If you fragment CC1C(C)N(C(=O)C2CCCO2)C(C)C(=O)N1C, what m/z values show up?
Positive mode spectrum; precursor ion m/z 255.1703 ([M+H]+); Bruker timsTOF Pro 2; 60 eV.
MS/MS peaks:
strong (>30%): 86.0966 71.0733 71.0494 70.0648
medium (5-30%): 114.0897 109.0771 98.0953 84.0809 72.0808 72.0455
weak (<5%): 100.0753 77.0388
